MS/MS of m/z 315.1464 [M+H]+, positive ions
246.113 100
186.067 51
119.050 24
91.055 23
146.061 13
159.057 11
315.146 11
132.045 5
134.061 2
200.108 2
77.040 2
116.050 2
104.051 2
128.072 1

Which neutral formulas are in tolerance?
C16H18N4O3 (+3.9 ppm), C16H18F4N2 (-4.7 ppm), C10H19N8O2P (+7.2 ppm), C14H28Cl2O3 (-7.7 ppm), C13H20ClFN6 (-9.8 ppm); 40 CHNOPSFCl formulas within 10 ppm
Predicted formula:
C16H18N4O3
Which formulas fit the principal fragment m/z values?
246.113 C14H16NO3+, 186.067 C10H8N3O+, 119.050 C8H7O+
Tentative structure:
O=C(O)C1CCCN(C(=O)c2ccccc2Cn2cncn2)C1
Instrument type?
Bruker timsTOF Pro 2
Collision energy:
stepped 20/40/60 eV
CCS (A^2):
171.0
